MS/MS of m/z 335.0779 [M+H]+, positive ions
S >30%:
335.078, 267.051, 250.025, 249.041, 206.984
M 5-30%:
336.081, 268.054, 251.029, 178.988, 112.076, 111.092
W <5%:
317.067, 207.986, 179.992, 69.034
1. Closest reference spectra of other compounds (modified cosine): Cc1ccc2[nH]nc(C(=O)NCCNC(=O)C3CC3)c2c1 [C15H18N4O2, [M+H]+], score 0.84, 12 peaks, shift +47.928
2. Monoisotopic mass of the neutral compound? 334.0696
3. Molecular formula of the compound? C14H14ClF3N2O2
4. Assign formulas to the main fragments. 267.051 C10H11ClF3N2O+; 250.025 C10H8ClF3NO+; 249.041 C10H9ClF3N2+
5. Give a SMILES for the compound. O=C(NCCNC(=O)C1CC1)c1cc(Cl)cc(C(F)(F)F)c1
6. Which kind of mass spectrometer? Bruker timsTOF Pro 2
7. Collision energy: stepped 20/40/60 eV
8. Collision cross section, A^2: 179.2
